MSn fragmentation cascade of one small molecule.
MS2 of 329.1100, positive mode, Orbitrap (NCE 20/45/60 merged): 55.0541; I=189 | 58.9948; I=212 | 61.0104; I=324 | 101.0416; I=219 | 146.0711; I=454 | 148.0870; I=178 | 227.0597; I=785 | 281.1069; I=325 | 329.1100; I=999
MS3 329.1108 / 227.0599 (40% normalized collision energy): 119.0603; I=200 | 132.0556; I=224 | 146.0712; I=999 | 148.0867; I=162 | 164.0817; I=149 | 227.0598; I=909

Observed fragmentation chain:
C13H21N4O2S2+, minus C5H10S gives C8H11N4O2S+
Adduct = [M+H-H2O]+
Formula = C13H22N4O3S2
Smiles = CSCC(C)(O)CNc1ccc(S(=O)(=O)NCC2CC2)nn1
